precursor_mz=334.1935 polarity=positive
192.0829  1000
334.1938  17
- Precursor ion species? [M+H]+
- MONOISOTOPIC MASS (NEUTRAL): 333.1853
- Anyone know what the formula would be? C18H24FN3O2
- SMILES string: N(C(=O)c1ccc(N2CCCC2)c(F)c1)C1CCC(=O)NC1(C)C
- What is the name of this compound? N-(2,2-dimethyl-6-oxopiperidin-3-yl)-3-fluoro-4-(pyrrolidin-1-yl)benzamide
- Which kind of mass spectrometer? Bruker timsTOF Pro 2
- Energy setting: 20 eV
- CCS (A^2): 186.1
